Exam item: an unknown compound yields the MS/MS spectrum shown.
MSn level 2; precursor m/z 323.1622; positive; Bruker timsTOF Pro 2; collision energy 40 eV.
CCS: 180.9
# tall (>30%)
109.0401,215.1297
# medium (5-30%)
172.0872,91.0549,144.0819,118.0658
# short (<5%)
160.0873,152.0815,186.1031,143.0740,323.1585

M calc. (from [M+H]+): 323.1622 - 1.0073 = 322.1549 Da
Formula: C17H18N6O, +2.2 ppm, RDBE 12 (one of 39 candidates at 10 ppm).
My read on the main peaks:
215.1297 C12H15N4+, loss of C5H4N2O
172.0872 C10H10N3+, loss of C7H9N3O
109.0401 C5H5N2O+, loss of C12H14N4
91.0549 C7H7+, loss of C10H12N6O; benzyl/tropylium
Suggested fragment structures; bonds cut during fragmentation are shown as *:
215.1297 *N1CCn2c(Cc3ccccc3)nnc2C1
109.0401 *C(=O)c1cc(C)n[nH]1
91.0549 *Cc1ccccc1
These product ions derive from Cc1cc(C(=O)N2CCn3c(Cc4ccccc4)nnc3C2)[nH]n1, molecular formula C17H18N6O.
